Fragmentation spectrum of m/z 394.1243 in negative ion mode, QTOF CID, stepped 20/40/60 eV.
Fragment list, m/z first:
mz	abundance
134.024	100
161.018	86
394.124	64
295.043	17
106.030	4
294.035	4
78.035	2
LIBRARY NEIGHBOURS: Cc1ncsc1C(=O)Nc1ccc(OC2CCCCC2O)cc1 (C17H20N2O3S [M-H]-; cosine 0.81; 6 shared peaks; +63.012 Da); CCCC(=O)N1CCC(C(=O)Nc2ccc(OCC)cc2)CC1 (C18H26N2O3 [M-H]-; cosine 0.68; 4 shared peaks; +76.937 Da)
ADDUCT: [M-H]-
FORMULA: C21H21N3O3S
FRAGMENTS: 294.035 C15H8N3O2S-, 161.018 C8H5N2S-, 134.024 C7H4NO2-, 106.030 C6H4NO-
GROUPS: amide, alcohol, benzene ring, pyridine, thiazole
SMILES: n1ccc(-c2ncc(C(=O)Nc3ccc(OC4CCCCC4O)cc3)s2)cc1
NAME: N-{4-[(2-hydroxycyclohexyl)oxy]phenyl}-2-(pyridin-4-yl)-1,3-thiazole-5-carboxamide
